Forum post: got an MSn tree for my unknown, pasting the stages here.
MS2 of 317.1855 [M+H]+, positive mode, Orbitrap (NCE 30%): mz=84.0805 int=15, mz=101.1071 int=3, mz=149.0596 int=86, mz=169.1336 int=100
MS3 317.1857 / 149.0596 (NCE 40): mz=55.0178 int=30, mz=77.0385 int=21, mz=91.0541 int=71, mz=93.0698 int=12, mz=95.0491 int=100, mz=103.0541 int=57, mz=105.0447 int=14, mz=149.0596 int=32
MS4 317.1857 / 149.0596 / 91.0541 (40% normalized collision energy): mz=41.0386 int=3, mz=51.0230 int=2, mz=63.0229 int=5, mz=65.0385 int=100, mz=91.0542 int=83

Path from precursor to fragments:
C18H25N2O3+, minus C9H16N2O gives C9H9O2+, minus C2H2O2 gives C7H7+
formula	C18H24N2O3
smiles	CCc1ccc(O)c(C(=O)N2CCC(NC(=O)C3CC3)CC2)c1
